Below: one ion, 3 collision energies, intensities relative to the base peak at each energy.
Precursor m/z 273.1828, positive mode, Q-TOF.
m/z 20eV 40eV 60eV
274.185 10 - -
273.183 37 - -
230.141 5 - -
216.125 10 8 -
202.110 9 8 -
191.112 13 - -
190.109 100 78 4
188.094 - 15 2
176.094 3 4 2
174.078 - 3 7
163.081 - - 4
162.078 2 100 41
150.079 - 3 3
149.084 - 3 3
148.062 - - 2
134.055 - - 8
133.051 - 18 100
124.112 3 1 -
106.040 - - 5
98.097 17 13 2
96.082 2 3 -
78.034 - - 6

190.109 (C9H12N5+) rules the low-energy spectrum, and 133.051 (C6H5N4+) rules the high-energy one.
Which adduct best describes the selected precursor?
[M+H]+
Q: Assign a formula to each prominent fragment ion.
216.125 C11H14N5+, 190.109 C9H12N5+, 188.094 C9H10N5+, 162.078 C7H8N5+, 133.051 C6H5N4+, 98.097 C6H12N+
Formula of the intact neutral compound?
C14H20N6
Suggested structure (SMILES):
Cn1ncc2c(N3CCCN(C4CC4)CC3)ncnc21
